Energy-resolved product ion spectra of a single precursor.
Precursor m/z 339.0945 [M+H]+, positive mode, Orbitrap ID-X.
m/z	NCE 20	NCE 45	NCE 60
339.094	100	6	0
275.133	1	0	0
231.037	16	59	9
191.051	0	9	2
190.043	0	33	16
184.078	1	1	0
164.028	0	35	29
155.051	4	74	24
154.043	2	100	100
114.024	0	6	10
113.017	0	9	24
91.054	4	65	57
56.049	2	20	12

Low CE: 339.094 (C14H19N4O2S2+) most intense. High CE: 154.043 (C6H8N3S+) most intense.
fragments: 231.037 C7H11N4OS2+, 164.028 C7H6N3S+, 155.051 C6H9N3S+, 154.043 C6H8N3S+, 113.017 C4H5N2S+, 91.054 C7H7+, 56.049 C3H6N+
formula: C14H18N4O2S2
smiles: Cc1nsc(N(C)C2CN(S(=O)(=O)Cc3ccccc3)C2)n1
